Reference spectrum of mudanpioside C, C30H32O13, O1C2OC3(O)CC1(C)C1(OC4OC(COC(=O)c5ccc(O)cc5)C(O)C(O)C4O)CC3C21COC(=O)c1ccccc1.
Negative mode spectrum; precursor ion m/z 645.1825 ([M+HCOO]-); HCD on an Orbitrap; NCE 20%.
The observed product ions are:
281.066 18
431.135 18
447.128 15
477.139 14
569.164 9
581.163 7
599.176 100
